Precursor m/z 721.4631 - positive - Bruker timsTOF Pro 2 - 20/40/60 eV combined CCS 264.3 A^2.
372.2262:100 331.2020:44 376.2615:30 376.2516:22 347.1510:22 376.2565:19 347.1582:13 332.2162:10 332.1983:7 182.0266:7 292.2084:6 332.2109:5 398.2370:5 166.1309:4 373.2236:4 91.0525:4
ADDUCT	[2M+Na]+
FORMULA	C19H31N3O3
SMILES	C(C(=O)Nc1cc(C2CCCOC2)nn1C)C1CCOC(C(C)C)C1
